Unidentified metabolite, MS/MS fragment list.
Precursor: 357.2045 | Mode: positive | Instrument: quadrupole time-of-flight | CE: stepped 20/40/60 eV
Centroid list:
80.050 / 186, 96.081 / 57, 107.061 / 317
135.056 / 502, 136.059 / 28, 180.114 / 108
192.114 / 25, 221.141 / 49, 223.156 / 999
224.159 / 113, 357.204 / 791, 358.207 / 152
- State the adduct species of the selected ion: [M+H]+
- Deduce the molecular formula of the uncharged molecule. C18H24N6O2
- Key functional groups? amide, tertiary amine, piperidine, pyrrolidine, pyrazole
- Elucidated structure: Cc1noc(C23CCN(C)CC2CN(C(=O)c2c[nH]nc2C2CC2)C3)n1
